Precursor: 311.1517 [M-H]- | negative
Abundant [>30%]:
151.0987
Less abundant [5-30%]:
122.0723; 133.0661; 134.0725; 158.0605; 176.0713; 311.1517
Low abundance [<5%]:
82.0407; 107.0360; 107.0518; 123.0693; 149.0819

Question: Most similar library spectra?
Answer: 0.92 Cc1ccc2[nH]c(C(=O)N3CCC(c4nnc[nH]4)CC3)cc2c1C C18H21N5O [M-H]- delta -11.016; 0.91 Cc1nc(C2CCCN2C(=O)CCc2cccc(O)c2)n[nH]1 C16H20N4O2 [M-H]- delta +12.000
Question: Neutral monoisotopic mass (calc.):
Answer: 312.1586
Question: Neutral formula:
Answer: C17H20N4O2
Question: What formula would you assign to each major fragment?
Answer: 176.0713 C10H10NO2-, 151.0987 C7H11N4-, 134.0725 C7H8N3-, 133.0661 C9H9O-, 122.0723 C6H8N3-
Question: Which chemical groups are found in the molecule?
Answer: amide; benzene ring; pyrrolidine
Question: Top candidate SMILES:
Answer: O1CC(C(=O)N2CCCC2c2n[nH]c(C)n2)Cc2ccccc21
Question: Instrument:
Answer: Bruker timsTOF Pro 2
Question: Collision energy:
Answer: stepped 20/40/60 eV
Question: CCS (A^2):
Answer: 174.9
